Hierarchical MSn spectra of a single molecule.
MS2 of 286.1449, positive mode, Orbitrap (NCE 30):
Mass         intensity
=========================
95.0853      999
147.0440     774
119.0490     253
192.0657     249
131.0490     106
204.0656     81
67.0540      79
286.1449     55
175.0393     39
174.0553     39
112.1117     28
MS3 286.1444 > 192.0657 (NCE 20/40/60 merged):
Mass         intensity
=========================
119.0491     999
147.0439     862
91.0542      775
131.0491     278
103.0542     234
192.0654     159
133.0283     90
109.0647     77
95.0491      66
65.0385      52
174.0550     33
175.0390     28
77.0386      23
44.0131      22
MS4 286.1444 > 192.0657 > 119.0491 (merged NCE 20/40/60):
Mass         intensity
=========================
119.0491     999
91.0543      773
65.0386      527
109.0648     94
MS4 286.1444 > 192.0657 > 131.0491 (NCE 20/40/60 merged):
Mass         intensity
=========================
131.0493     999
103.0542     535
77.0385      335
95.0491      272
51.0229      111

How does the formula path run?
C17H20NO3+ -(C7H10)-> C10H10NO3+ -(C2H3NO2)-> C8H7O+
C17H20NO3+ -(C7H10)-> C10H10NO3+ -(CH3NO2)-> C9H7O+
Adduct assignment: [M+H-H2O]+
Determine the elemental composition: C17H21NO4
2D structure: c12ccccc1CC(C(=O)NCC1(O)CCCCC1)OC2=O
